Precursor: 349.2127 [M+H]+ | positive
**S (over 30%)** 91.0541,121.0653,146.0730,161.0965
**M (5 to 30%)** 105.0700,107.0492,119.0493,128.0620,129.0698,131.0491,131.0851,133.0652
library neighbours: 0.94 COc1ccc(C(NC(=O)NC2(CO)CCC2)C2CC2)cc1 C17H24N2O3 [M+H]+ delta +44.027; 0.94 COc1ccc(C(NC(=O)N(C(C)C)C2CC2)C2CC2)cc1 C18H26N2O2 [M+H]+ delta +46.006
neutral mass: 348.2049
candidate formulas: C19H28N2O4 (+1.5 ppm), C20H24N6 (-2.4 ppm), C13H29N6O3P (+4.4 ppm), C16H29F5O2 (-9.6 ppm); 30 CHNOPSFCl formulas within 10 ppm
formula: C19H28N2O4
fragments: 161.0965 C11H13O+; 146.0730 C10H10O+; 91.0541 C7H7+
rdbe: 7
groups: amide, alcohol, methoxy, secondary amine, benzene ring, pyrrolidine
smiles: COc1cccc(C2CCCN2C(=O)CNC2(CO)CCOCC2)c1
name: 2-{[4-(hydroxymethyl)oxan-4-yl]amino}-1-[2-(3-methoxyphenyl)pyrrolidin-1-yl]ethan-1-one
instrument: Bruker timsTOF Pro 2
collision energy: 60 eV
ccs: 181.9
